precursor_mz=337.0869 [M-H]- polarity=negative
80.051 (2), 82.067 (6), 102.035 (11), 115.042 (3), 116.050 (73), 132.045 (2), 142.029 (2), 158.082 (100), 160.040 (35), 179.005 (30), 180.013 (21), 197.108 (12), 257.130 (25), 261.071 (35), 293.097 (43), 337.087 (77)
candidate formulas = C15H18N2O5S (+1.6 ppm), C13H20F2N2O2S2 (+2.2 ppm), C13H21ClFN2O3P (-6.1 ppm); 96 CHNOPSFCl formulas within 10 ppm
formula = C15H18N2O5S
neutral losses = CO2 (carbon dioxide) to 293.097
groups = carboxylic acid, methoxy, nitrile, sulfonamide, benzene ring, pyrrolidine
smiles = COCC1(C(=O)O)CCCN1S(=O)(=O)Cc1cccc(C#N)c1
name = 1-[(3-cyanophenyl)methanesulfonyl]-2-(methoxymethyl)pyrrolidine-2-carboxylic acid
instrument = Bruker timsTOF Pro 2
collision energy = stepped 20/40/60 eV
ccs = 172.7
